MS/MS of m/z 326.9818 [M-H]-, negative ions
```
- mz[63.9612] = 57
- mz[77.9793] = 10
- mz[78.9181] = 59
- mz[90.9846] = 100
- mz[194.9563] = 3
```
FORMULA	C12H13BrN2O2S
FRAGMENTS	90.9846 C2H3O2S-; 78.9181 Br-; 77.9793 CH2O2S-; 63.9612 O2S-
SMILES	C(#N)c1cc(Br)ccc1NCC1CCCS1(=O)=O
INSTRUMENT	Bruker timsTOF Pro 2
COLLISION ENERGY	60 eV
CCS	162.6
